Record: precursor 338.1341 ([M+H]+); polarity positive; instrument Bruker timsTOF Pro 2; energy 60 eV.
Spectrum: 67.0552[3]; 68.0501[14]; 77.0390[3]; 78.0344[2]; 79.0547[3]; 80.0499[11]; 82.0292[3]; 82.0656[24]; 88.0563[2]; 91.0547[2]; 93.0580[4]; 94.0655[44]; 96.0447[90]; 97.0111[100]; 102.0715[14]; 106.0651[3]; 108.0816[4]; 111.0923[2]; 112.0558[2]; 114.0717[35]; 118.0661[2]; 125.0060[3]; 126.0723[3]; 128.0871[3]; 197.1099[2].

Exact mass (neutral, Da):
337.1260
Assign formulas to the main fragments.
114.0717 C6H9FN+; 97.0111 C5H5S+; 96.0447 C5H6NO+; 94.0655 C6H8N+; 82.0656 C5H8N+
Product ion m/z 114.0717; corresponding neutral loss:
C10H12N2O2S
State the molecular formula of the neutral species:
C16H20FN3O2S
Anyone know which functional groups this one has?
amide, tertiary amine, pyrrolidine, thiophene
Suggested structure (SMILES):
Cc1cc(CN2CC(F)CC2CNC(=O)Cc2cccs2)on1
Molecule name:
N-{[(2S,4S)-4-fluoro-1-[(3-methyl-1,2-oxazol-5-yl)methyl]pyrrolidin-2-yl]methyl}-2-(thiophen-2-yl)acetamide
